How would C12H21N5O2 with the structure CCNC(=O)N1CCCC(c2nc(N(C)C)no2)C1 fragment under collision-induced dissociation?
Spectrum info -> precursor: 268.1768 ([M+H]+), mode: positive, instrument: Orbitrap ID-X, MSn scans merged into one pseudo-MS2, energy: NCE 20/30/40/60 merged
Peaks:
intense (>30%)	56.0495 [C3H6N+] / 84.0807 [C5H10N+] / 112.0505 [C4H6N3O+] / 180.0768 [C8H10N3O2+] / 183.1128 / 197.1397 [C9H17N4O+] / 223.1192 [C10H15N4O2+]
moderate (5-30%)	42.0339 [C2H4N+]
